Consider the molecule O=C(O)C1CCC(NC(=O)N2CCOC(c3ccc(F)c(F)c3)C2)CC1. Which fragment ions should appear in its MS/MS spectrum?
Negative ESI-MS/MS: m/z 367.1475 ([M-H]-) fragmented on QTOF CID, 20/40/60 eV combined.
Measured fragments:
Ion m/z | norm. int. | label
113.021 | 6 | C6H3F2-
124.077 | 10 | C7H10NO-
125.060 | 3 | C7H9O2-
158.061 | 6 | C10H8NO-
168.066 | 82 | C8H10NO3-
198.075 | 2 | C10H10F2NO-
367.148 | 100 | C18H21F2N2O4-
CCS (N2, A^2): 182.3
